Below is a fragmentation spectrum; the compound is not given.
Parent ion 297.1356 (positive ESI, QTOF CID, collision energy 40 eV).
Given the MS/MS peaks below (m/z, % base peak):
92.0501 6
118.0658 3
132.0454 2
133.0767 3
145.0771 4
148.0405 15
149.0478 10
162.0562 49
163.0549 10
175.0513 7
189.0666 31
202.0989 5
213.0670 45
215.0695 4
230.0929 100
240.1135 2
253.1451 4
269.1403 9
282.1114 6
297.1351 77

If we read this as [M+H]+, the neutral should be 297.1356 - 1.0073 = 296.1283 Da.
Got 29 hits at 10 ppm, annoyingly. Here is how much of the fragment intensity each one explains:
C9H16N10S +1.1 ppm, 91%
C16H16N4O2 +3.4 ppm, 100%
C11H17ClN8 +6.3 ppm, 88%
The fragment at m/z 269.1403 argues against C9H16N10S, since only C16H16N4O2 gives a fit, namely C15H17N4O+.
C16H16N4O2 (+3.4 ppm, RDBE 11) gives the best fit to the product ions.
Fragment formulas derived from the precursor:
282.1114 C15H14N4O2+, loss of a methyl radical (CH3)
269.1403 C15H17N4O+, loss of carbon monoxide (CO)
253.1451 C15H17N4+, loss of CO2
148.0405 C8H6NO2+, loss of C8H11N3
133.0767 C8H9N2+, loss of C8H8N2O2
92.0501 C6H6N+, loss of C10H11N3O2
Proposed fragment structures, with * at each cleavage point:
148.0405 *c1ccc2c(c1)oc(=O)n2C
133.0767 *c1cc(C)nc(C2CC2)n1
Annotation: c1c(Nc2cc(C)nc(C3CC3)n2)ccc2c1oc(=O)n2C, C16H16N4O2
